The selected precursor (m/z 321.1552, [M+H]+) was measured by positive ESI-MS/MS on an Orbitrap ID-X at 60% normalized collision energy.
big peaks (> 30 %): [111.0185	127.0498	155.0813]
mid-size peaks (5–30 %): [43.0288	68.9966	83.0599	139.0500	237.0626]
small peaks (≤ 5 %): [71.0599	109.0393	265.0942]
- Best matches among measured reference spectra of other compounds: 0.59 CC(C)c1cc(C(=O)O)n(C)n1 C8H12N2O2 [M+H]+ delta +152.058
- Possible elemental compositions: C10H21ClN8O2 (+1.0 ppm), C15H20N4O4 (-1.7 ppm), C16H21FN4S (+2.6 ppm); 15 CHNOPSFCl formulas within 5 ppm
- Top-ranked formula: C15H20N4O4
- Note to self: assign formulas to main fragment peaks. 155.0813 C7H11N2O2+, 139.0500 C6H7N2O2+, 127.0498 C5H7N2O2+, 109.0393 C5H5N2O+, 83.0599 C4H7N2+
- Canonical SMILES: c1(C(=O)OCC)cnn(-c2nc(OCC)cc(OCC)n2)c1C
- Which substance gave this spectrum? ethyl 1-(4,6-diethoxy-2-pyrimidinyl)-5-methyl-1H-pyrazole-4-carboxylate
